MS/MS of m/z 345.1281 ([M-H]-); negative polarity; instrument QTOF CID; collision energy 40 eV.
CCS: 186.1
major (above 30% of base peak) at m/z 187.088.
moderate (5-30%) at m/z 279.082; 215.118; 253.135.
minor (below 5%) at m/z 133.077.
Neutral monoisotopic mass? 346.1351. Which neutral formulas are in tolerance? C18H22N2O3S (+0.8 ppm), C10H21ClF2N6O3 (+6.4 ppm), C15H24Cl2N4O (+7.7 ppm); 76 CHNOPSFCl formulas within 10 ppm. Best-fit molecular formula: C18H22N2O3S. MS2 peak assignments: 279.082 C13H15N2O3S-; 253.135 C16H17N2O-; 215.118 C13H15N2O-; 187.088 C11H11N2O-; 133.077 C8H9N2-. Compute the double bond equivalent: 9. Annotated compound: N-[3-(1,1-dioxo-1lambda6,2-thiazolidin-2-yl)-4-methylphenyl]bicyclo[2.2.1]hept-5-ene-2-carboxamide. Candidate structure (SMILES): Cc1ccc(NC(=O)C2CC3C=CC2C3)cc1N1CCCS1(=O)=O.
